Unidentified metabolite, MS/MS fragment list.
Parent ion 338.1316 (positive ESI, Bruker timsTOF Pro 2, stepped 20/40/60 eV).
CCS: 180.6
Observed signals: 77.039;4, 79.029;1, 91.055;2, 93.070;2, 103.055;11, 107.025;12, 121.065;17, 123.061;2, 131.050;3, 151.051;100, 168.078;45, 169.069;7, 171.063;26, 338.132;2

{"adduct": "[M+H]+", "diagnostic_ions": "77.039 = phenyl", "formula": "C16H17F2N3O3", "groups": "amide, benzene ring, imidazole", "smiles": "CC(NC(=O)c1cn2c(n1)COCC2)c1cccc(OC(F)F)c1", "name": "N-{1-[3-(difluoromethoxy)phenyl]ethyl}-5H,6H,8H-imidazo[2,1-c][1,4]oxazine-2-carboxamide"}
